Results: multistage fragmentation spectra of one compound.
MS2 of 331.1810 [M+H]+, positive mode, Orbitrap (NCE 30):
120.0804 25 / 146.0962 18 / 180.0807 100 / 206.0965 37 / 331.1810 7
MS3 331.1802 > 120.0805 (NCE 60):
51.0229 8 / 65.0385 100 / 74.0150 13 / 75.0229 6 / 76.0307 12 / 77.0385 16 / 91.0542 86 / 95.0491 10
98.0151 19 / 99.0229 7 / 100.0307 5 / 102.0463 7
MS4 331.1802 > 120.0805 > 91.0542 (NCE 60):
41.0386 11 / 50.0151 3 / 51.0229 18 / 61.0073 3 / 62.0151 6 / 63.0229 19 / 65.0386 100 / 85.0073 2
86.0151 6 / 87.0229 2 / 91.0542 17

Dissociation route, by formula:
C22H23N2O+ -(C14H13NO)-> C8H10N+ -(CH3N)-> C7H7+
Formula	C22H22N2O
Smiles	c1cccc2c3ccccc3n(CC(O)CNc3ccc(C)cc3)c12
Name	1-(9H-carbazol-9-yl)-3-[(4-methylphenyl)amino]propan-2-ol
